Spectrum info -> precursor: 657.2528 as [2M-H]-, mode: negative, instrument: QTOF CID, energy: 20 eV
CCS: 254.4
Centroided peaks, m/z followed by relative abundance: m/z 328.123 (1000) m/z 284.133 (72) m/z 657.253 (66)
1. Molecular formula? C15H23NO5S
2. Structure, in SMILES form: O=C(O)C1(C(=O)NCC2CCS(=O)(=O)CC2)CC2(CCC2)C1
3. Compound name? 2-{[(1,1-dioxo-1lambda6-thian-4-yl)methyl]carbamoyl}spiro[3.3]heptane-2-carboxylic acid
